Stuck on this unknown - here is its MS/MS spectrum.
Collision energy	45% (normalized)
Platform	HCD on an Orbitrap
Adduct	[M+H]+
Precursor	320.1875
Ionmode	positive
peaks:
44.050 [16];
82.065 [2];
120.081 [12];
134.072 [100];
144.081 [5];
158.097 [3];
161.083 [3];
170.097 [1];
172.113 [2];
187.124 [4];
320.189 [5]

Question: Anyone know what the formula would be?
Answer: C19H21N5
Question: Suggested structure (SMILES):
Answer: Cc1cc(N2CCN(c3nccc4ccccc34)CC2)nc(C)n1
